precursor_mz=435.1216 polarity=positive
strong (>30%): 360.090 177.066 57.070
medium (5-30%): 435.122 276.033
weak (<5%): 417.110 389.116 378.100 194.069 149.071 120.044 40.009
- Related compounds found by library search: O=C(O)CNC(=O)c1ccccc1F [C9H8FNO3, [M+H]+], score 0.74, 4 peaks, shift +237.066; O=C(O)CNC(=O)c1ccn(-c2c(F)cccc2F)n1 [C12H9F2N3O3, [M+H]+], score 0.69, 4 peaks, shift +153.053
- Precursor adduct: [M+H]+
- Exact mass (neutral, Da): 434.1148
- Possible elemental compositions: C14H20F5N4O4P (+0.2 ppm), C20H22N2O7S (-1.0 ppm), C19H17F3N6OS (+1.5 ppm), C18H28Cl2N4S2 (+2.5 ppm), C18H28Cl2F3O2P (-3.0 ppm); 141 CHNOPSFCl formulas within 5 ppm
- So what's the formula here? C20H22N2O7S
- Fragmentation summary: 360.090 C18H18NO5S+; 276.033 C13H10NO4S+; 177.066 C9H9N2O2+; 120.044 C7H6NO+; 57.070 C4H9+
- Count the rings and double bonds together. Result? 11
- What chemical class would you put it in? Benzene and substituted derivatives / Benzoic acids and derivatives
- Structure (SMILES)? CC(C)(C)C(=O)Oc1ccc(S(=O)(=O)Nc2ccccc2C(=O)NCC(=O)O)cc1
- Proper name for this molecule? Sivelestat
- Which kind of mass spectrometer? Orbitrap ID-X
- CE: NCE 15%
